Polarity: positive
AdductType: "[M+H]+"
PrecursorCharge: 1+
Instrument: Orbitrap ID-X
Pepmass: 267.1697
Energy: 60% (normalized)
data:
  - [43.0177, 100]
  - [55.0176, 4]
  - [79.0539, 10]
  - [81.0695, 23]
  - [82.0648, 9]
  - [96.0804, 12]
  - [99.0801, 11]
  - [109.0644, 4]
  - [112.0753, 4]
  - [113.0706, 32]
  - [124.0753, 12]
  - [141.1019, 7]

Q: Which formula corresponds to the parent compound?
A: C14H22N2O3
Q: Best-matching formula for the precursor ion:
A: C14H23N2O3+
Q: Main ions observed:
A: 124.0753 C7H10NO+; 113.0706 C5H9N2O+; 96.0804 C6H10N+; 81.0695 C6H9+; 43.0177 C2H3O+
Q: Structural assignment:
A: C1C(C)OC(C(=O)N2CCC3(CNC(=O)C3)C2)C1C
